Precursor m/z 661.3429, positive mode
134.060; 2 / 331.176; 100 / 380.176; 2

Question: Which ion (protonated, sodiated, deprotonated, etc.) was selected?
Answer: [2M+H]+
Question: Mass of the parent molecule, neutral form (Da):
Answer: 330.1692
Question: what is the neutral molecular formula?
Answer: C17H22N4O3
Question: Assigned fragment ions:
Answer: 331.176 C17H23N4O3+
Question: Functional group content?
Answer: amide; alcohol; pyridine; piperidine
Question: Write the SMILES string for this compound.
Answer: Cc1ccc(CC(=O)N2CCCC(O)(Cc3nc(C)no3)C2)cn1
Question: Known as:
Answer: 1-{3-hydroxy-3-[(3-methyl-1,2,4-oxadiazol-5-yl)methyl]piperidin-1-yl}-2-(6-methylpyridin-3-yl)ethan-1-one
Question: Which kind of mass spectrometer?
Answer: Bruker timsTOF Pro 2
Question: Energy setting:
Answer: 40 eV
Question: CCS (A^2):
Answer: 233.6
